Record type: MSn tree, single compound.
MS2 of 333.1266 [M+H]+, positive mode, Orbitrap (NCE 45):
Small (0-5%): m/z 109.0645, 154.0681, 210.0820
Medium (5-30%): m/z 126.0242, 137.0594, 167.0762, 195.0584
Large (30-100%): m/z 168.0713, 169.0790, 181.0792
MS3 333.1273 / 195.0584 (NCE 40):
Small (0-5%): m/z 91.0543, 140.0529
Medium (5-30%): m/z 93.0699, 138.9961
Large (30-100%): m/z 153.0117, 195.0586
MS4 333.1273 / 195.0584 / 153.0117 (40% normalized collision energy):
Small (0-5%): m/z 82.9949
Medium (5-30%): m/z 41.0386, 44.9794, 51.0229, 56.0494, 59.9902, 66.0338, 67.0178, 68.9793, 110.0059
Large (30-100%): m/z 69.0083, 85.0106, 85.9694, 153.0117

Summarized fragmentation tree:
C17H21N2O3S+, minus C8H10O2 gives C9H11N2OS+, minus C3H6 gives C6H5N2OS+
Which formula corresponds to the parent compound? C17H20N2O3S. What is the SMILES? COc1ccc(OCC(=O)Nc2nc3c(s2)CC(C)CC3)cc1.
